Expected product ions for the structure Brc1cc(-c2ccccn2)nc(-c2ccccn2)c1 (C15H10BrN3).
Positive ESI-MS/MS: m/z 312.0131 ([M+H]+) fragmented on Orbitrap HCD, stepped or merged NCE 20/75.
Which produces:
30-100%: 312.0130 [C15H11BrN3+], 129.0574
5-30%: 155.0605 [C10H7N2+], 232.0873 [C15H10N3+], 128.0496, 102.0465, 205.0763, 233.0950 [C15H11N3+]
